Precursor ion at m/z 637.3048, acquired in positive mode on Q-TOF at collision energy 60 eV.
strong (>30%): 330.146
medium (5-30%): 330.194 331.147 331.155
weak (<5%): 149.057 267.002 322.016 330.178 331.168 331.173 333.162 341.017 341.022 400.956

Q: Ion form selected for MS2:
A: [2M+Na]+
Q: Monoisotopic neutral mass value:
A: 307.1572
Q: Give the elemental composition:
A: C20H21NO2
Q: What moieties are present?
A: amide, benzene ring
Q: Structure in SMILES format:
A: C1Cc2cccc(C(=O)NCCc3ccc4c(c3)CCO4)c2C1
Q: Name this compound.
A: N-[2-(2,3-dihydro-1-benzofuran-5-yl)ethyl]-2,3-dihydro-1H-indene-4-carboxamide
